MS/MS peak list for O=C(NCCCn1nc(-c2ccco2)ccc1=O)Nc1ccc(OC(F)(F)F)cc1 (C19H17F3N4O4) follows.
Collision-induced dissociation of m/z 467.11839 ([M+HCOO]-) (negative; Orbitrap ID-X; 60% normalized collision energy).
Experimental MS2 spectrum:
44.99772 17, 68.99526 2 = CF3-, 79.01848 2, 84.99012 100 = CF3O-, 105.03413 3 = C7H5O-, 107.03707 2, 110.04065 12, 161.03498 35 = C8H5N2O2-, 176.03218 84
